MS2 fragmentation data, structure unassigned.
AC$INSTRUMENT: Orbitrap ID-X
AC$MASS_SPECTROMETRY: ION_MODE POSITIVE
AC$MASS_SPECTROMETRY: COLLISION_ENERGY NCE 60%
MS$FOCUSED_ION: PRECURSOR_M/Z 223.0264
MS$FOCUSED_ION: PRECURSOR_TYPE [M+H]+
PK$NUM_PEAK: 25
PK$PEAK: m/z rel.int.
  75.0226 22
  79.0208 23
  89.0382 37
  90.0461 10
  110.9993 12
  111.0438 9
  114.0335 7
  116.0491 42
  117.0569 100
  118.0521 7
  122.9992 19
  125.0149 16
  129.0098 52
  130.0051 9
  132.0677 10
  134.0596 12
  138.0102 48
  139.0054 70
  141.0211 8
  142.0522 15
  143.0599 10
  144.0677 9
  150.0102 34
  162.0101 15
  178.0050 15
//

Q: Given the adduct [M+H]+, what is the neutral mass? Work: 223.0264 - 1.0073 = 222.0191 Da.
Elemental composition C10H7ClN2O2 (-2.2 ppm, RDBE 8), picked from 9 formulas within 5 ppm.
Formulas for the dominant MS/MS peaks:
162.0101 C9H5ClN+, loss of CH3NO2
144.0677 C9H8N2+, loss of CClO2
143.0599 C9H7N2+, loss of CHClO2
142.0522 C9H6N2+, loss of CH2ClO2
125.0149 C7H6Cl+, loss of C3H2N2O2; chlorobenzyl
110.9993 C6H4Cl+, loss of C4H4N2O2
75.0226 C6H3+, loss of C4H5ClN2O2
Structure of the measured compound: 1-(2-chlorophenyl)-1H-pyrazole-4-carboxylic acid, C10H7ClN2O2, O=C(O)c1cnn(-c2ccccc2Cl)c1.
